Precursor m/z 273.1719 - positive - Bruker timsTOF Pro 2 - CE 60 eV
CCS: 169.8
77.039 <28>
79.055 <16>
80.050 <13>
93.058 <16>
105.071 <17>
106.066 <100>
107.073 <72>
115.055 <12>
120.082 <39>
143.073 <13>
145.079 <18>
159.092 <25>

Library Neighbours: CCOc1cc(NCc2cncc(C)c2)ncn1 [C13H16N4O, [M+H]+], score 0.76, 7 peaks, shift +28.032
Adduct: [M+H]+
Candidate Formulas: C12H21FN4O2 (-0.8 ppm), C15H20N4O (+3.4 ppm), C8H17FN10 (+9.0 ppm); 11 CHNOPSFCl formulas within 10 ppm
Formula: C15H20N4O
Fragments: 120.082 C8H10N+, 107.073 C7H9N+, 106.066 C7H8N+, 105.071 C8H9+, 77.039 C6H5+
Diagnostic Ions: 77.039 = phenyl
Rdbe: 8
Smiles: Cc1cccc(C)c1NCc1cn(C2CCOC2)nn1
